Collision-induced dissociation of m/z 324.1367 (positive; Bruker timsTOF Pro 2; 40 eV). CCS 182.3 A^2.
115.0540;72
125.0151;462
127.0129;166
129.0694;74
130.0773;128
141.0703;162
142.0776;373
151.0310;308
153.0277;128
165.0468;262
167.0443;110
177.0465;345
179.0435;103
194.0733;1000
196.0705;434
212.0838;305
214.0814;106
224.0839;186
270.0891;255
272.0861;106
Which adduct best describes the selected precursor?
[M+H]+
Which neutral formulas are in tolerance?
C17H22ClNO3 (+1.9 ppm), C13H20F3N3OS (+4.7 ppm), C15H19ClFN5 (-5.8 ppm), C18H17N3O3 (+7.5 ppm); 42 CHNOPSFCl formulas within 10 ppm
Assigned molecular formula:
C17H22ClNO3
Exercise: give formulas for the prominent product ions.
194.0733 C11H13ClN+; 177.0465 C11H10Cl+; 151.0310 C9H8Cl+; 142.0776 C11H10+; 125.0151 C7H6Cl+
Please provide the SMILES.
O=C(COCC1CC1)N1CC(CO)C(c2ccc(Cl)cc2)C1
